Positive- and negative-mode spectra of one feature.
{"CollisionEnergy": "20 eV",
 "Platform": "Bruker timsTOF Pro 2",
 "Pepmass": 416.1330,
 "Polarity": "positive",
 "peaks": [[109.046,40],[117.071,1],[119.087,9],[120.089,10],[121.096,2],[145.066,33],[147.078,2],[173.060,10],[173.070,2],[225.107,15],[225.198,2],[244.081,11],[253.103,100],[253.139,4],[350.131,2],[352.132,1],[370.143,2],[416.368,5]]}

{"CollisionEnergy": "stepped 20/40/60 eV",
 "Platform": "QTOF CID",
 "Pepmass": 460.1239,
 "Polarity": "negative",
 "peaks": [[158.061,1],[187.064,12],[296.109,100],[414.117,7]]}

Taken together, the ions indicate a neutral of 415.1257 from 416.1330 as [M+H]+, 415.1257 from 460.1239 as [M+HCOO]-.
formula: C22H22FNO4S
fragments: from the [M+H]+ precursor, 244.081 C11H15FNO2S+, 109.046 C7H6F+
smiles: Cc1ccc2c(CC(=O)N(Cc3ccc(F)cc3)C3CCS(=O)(=O)C3)coc2c1
